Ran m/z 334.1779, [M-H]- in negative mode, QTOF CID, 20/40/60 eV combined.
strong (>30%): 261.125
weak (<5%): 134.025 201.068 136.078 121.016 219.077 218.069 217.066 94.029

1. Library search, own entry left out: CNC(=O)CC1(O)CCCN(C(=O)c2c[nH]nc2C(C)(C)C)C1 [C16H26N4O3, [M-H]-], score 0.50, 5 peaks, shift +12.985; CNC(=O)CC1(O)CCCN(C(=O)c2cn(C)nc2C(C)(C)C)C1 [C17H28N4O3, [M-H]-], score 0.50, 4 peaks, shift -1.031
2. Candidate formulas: C17H25N3O4 (+2.0 ppm), C15H27F2N3OS (+2.6 ppm), C18H26FN3S (+6.1 ppm), C16H28F2NO2P (+7.8 ppm), C15H24F3N3O2 (+9.3 ppm); 26 CHNOPSFCl formulas within 10 ppm
3. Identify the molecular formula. C17H25N3O4
4. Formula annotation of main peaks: 261.125 C14H17N2O3-, 201.068 C11H9N2O2-, 136.078 C8H10NO-, 134.025 C7H4NO2-
5. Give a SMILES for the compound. CNC(=O)CC1(O)CCCN(C(=O)c2ccc(OC(C)C)nc2)C1
6. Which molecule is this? 2-{3-hydroxy-1-[6-(propan-2-yloxy)pyridine-3-carbonyl]piperidin-3-yl}-N-methylacetamide
